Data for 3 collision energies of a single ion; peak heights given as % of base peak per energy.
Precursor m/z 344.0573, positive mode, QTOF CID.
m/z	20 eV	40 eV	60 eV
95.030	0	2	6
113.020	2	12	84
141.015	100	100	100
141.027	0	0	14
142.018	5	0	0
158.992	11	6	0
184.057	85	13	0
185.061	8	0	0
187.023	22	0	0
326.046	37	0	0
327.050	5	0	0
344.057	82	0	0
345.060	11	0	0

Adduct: [M+H]+. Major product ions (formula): 326.046 C15H11F3NO2S+, 184.057 C9H8F2NO+. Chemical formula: C15H12F3NO3S. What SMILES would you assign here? c1ccc(S(=O)(=O)CCNC(=O)c2cc(F)ccc2F)c(F)c1.
